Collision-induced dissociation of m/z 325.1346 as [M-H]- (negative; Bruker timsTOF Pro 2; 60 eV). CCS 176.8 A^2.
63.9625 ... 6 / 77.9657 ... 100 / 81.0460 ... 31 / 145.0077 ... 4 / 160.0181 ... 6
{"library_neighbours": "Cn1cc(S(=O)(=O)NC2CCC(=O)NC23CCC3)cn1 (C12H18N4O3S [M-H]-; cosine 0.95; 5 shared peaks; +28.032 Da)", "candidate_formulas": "C14H22N4O3S (+1.9 ppm), C13H24ClFN2O4 (+3.1 ppm), C14H22F4N2S (-6.5 ppm), C18H24ClFO2 (-9.2 ppm); 43 CHNOPSFCl formulas within 10 ppm", "formula": "C14H22N4O3S", "fragments": "160.0181 C4H6N3O2S-; 145.0077 C4H5N2O2S-; 81.0460 C4H5N2-; 77.9657 NO2S-; 63.9625 O2S-", "smiles": "C=CCNC(=O)C1(NS(=O)(=O)c2cnn(C)c2)CCCCC1"}
